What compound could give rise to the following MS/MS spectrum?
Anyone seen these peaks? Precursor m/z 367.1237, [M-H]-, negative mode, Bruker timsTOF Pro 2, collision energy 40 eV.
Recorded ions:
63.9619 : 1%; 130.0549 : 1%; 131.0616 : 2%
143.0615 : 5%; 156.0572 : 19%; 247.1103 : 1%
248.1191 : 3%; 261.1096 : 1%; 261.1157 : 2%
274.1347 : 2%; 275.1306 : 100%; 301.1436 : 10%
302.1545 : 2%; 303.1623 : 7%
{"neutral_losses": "O2S (sulfur dioxide) to 303.1623", "formula": "C19H20N4O2S", "smiles": "Cc1ccc2ncnc(NCc3ccc(N4CCCS4(=O)=O)cc3)c2c1"}
